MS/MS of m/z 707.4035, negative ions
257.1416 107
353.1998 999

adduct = [2M-H]-
formula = C20H26N4O2
groups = amide, pyridine
smiles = CC1(CC(=O)NC2CCCCC2NC(=O)c2cnc3cc[nH]c3c2)CC1
instrument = Bruker timsTOF Pro 2
collision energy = stepped 20/40/60 eV
ccs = 257.0
